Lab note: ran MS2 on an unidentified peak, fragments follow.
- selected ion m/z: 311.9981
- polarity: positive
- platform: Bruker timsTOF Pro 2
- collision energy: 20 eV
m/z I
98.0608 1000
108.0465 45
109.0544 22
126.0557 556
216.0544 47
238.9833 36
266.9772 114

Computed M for [M+H]+: 311.9981 - 1.0073 = 310.9908
Allowing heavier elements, C11H10BrN3O3 fits at +0.9 ppm (RDBE 8).
With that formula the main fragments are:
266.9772 C10H8BrN2O2+, loss of formamide (or NH3 + CO) (CH3NO)
238.9833 C9H8BrN2O+, loss of C2H3NO2
216.0544 C11H8N2O3+, loss of BrH3N
108.0465 C6H6NO+, loss of C5H5BrN2O2
98.0608 C5H8NO+, loss of C6H3BrN2O2
Structural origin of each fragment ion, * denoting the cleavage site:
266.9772 *C1(c2nc(-c3ccc(Br)o3)no2)CCC1
216.0544 *C(=O)C1(c2nc(-c3ccc(*)o3)no2)CCC1
98.0608 *C1(C(N)=O)CCC1
In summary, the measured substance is NC(=O)C1(c2nc(-c3ccc(Br)o3)no2)CCC1, of composition C11H10BrN3O3.
